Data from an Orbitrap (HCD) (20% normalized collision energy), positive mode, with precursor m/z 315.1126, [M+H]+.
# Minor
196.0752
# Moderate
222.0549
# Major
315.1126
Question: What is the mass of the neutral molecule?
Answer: 314.1055
Question: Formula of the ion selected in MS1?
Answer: C20H15N2O2+
Question: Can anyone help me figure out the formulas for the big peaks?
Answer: 222.0549 C14H8NO2+
Question: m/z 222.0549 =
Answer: C14H8NO2+
Question: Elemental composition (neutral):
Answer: C20H14N2O2
Question: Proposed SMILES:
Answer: O=C(Nc1ccccc1)c1ccc(-c2nc3ccccc3o2)cc1
